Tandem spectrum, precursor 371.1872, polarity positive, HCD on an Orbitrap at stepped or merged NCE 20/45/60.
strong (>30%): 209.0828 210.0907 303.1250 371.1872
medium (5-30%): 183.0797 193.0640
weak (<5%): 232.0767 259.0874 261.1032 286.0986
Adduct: [M+H]+
Formula: C23H22N4O
Precursor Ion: C23H23N4O+
Fragments: 303.1250 C18H15N4O+, 259.0874 C17H11N2O+, 209.0828 C12H9N4+
Rdbe: 15
Smiles: Nc1ncnc2c1c(-c1ccc(Oc3ccccc3)cc1)cn2C1CCCC1
